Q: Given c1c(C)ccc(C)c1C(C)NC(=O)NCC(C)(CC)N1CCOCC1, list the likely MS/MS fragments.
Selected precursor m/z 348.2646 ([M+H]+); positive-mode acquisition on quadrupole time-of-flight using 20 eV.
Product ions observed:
High (over 30%) | 261.197, 348.266
Mid (5 to 30%) | 129.103, 133.102, 199.145
Low (up to 5%) | 86.097
